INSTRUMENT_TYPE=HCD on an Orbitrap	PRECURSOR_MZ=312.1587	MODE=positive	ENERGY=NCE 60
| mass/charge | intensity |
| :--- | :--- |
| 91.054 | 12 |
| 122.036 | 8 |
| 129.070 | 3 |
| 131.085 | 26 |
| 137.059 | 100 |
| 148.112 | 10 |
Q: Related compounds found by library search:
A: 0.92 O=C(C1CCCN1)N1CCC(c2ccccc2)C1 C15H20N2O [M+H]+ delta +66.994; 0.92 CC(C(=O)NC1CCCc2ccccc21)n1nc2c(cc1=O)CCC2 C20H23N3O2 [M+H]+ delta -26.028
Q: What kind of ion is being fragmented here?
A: [M+H]+
Q: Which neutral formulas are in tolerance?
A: C14H22ClN5O (+0.4 ppm), C14H30ClNS2 (+1.9 ppm), C19H21NO3 (-2.3 ppm), C10H23FN5O3P (-2.7 ppm), C11H23ClFN5O2 (-3.2 ppm); 15 CHNOPSFCl formulas within 5 ppm
Q: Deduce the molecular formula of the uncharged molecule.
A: C19H21NO3
Q: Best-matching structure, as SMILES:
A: COc1cc(CC(=O)N2CCC(c3ccccc3)C2)ccc1O
Q: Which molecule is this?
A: 2-(4-hydroxy-3-methoxyphenyl)-1-(3-phenylpyrrolidin-1-yl)ethanone
